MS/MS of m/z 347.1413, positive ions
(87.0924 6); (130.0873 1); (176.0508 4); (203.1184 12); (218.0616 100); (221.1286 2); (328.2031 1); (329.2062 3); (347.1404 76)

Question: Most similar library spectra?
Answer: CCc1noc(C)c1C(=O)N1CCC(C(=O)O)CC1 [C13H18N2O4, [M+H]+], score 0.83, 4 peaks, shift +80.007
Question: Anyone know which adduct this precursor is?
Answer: [M+H]+
Question: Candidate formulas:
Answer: C18H19FN2O4 (+3.3 ppm), C18H19F5O (-4.6 ppm), C26H18O (-5.0 ppm); 79 CHNOPSFCl formulas within 10 ppm
Question: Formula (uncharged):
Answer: C18H19FN2O4
Question: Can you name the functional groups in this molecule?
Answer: carboxylic acid, amide, benzene ring, piperidine, aryl fluoride
Question: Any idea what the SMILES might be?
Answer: O=C(O)C1CCN(C(=O)CCc2ncc(-c3ccc(F)cc3)o2)CC1
Question: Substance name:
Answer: 1-{3-[5-(4-fluorophenyl)-1,3-oxazol-2-yl]propanoyl}piperidine-4-carboxylic acid
Question: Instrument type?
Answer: Bruker timsTOF Pro 2
Question: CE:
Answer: 20 eV
Question: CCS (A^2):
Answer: 185.2
